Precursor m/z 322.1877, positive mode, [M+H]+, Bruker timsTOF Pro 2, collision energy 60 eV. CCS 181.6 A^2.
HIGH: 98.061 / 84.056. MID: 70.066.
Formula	C15H23N5O3
Fragments	98.061 C5H8NO+; 84.056 C3H6N3+; 70.066 C4H8N+
Name	4-methyl-2-[(1-methyl-5-oxopyrrolidin-2-yl)formamido]-N-(1H-pyrazol-3-yl)pentanamide
Smiles	CC(C)CC(NC(=O)C1CCC(=O)N1C)C(=O)Nc1cc[nH]n1
